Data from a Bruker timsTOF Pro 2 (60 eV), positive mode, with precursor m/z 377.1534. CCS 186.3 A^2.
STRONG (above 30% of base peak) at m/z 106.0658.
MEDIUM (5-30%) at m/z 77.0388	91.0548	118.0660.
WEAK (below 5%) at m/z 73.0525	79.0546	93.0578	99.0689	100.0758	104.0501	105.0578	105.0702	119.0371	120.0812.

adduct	[M+H]+
formula	C19H24N2O4S
smiles	Cc1ccc(S(=O)(=O)N(CCC(=O)NCCCO)c2ccccc2)cc1
name	N-(3-hydroxypropyl)-3-(N-phenyl-4-methylbenzenesulfonamido)propanamide
